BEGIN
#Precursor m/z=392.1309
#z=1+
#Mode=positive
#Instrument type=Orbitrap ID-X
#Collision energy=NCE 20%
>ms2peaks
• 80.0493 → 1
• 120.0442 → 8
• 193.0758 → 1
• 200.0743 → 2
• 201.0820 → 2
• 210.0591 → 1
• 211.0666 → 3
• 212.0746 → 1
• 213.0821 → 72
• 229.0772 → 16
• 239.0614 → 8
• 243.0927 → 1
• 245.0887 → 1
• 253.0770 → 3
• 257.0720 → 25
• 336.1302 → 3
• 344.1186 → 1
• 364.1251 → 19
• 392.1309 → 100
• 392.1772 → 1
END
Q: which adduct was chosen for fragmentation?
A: [M+H]+
Q: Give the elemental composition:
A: C21H15F2N5O
Q: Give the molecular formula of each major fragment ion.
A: 120.0442 C7H6NO+
Q: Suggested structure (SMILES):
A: Cc1c(F)cccc1NC(=O)c1nnn(-c2ccccc2F)c1-c1ccncc1
Q: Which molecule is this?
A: N-(3-fluoro-2-methylphenyl)-1-(2-fluorophenyl)-5-(pyridin-4-yl)-1H-1,2,3-triazole-4-carboxamide
